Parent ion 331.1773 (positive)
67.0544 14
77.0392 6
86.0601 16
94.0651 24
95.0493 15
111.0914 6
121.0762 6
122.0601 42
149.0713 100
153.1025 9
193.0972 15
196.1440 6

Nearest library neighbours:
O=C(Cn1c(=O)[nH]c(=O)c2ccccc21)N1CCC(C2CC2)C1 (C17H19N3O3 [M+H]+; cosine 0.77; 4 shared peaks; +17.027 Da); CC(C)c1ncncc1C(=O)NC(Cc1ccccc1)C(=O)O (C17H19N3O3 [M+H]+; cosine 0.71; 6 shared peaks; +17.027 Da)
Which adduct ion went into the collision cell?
[M+H]+
Molecular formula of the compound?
C17H22N4O3
What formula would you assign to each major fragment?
196.1440 C10H18N3O+; 193.0972 C10H13N2O2+; 153.1025 C8H13N2O+; 149.0713 C8H9N2O+; 122.0601 C7H8NO+; 121.0762 C7H9N2+; 94.0651 C6H8N+; 67.0544 C5H7+
What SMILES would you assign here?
CC1Cc2c(nn(C)c2C(=O)NCc2ncoc2C2CC2)C(C)O1
Instrument:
Bruker timsTOF Pro 2
Energy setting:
40 eV
CCS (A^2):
185.5
